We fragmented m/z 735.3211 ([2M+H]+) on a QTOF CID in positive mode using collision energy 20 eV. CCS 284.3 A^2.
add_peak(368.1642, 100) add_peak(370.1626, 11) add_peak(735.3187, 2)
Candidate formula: C17H25N3O4S.
